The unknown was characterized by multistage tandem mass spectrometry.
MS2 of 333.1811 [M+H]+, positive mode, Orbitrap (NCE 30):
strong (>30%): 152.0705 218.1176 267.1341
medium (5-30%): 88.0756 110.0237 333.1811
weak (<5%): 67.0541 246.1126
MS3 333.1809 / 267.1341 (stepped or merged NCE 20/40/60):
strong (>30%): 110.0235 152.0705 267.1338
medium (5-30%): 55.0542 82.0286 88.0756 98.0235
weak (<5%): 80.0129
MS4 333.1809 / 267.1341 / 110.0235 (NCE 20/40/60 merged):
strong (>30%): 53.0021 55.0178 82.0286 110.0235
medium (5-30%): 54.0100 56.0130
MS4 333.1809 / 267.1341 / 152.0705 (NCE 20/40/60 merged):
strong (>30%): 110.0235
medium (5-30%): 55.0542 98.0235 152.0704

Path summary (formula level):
C18H25N2O4+, minus C5H6 gives C13H19N2O4+, minus C5H9NO2 gives C8H10NO2+
FORMULA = C18H24N2O4
SMILES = CCCC(C(=O)N1CCOCC1)N1C(=O)C2C3C=CC(C3)C2C1=O
